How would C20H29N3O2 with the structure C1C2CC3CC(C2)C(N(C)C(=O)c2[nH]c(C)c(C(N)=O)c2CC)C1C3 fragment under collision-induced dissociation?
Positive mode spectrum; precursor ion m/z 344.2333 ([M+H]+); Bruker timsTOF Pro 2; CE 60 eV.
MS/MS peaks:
67.0546 28
77.0389 38
79.0546 53 C6H7+
81.0702 31 C6H9+
82.0660 10
91.0548 34 C7H7+
93.0703 83 C7H9+
106.0655 10 C7H8N+
107.0859 42 C8H11+
108.0804 15 C7H10N+
110.0967 18 C7H12N+
134.0608 18 C8H8NO+
135.1174 100 C10H15+
136.0766 26 C8H10NO+
162.0557 65 C9H8NO2+
179.0819 13 C9H11N2O2+
